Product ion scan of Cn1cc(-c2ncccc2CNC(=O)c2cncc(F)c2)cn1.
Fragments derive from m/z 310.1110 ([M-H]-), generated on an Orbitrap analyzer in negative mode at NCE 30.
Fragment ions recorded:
mz	41.9980	96.0249	139.0306	158.0712	164.0254	185.0821	213.0772	310.1101
RelativeIntensity	0.18	1.00	0.86	0.07	0.03	0.08	0.78	0.60
